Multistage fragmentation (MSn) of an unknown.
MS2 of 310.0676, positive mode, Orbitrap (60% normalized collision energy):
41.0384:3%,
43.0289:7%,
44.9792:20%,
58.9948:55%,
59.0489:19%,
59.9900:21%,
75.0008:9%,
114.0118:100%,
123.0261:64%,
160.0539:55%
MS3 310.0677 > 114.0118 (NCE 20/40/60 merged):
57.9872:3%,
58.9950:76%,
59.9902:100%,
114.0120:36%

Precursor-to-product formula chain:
C13H16N3O2S2+ -(C10H12O2S)-> C3H4N3S+
1. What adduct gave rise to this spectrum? [M+H]+
2. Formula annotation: C13H15N3O2S2
3. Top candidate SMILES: CCOCc1nnc(NC(=O)CSc2ccccc2)s1
